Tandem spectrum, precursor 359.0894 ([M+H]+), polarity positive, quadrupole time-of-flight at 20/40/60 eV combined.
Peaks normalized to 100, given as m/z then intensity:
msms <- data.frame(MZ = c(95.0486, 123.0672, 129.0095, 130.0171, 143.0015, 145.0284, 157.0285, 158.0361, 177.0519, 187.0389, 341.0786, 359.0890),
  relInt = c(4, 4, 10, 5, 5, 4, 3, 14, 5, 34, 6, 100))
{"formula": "C15H14ClF3N4O", "smiles": "Nc1ncnc(N2CC(O)CC2c2ccccc2C(F)(F)F)c1Cl", "name": "1-(6-amino-5-chloropyrimidin-4-yl)-5-[2-(trifluoromethyl)phenyl]pyrrolidin-3-ol"}
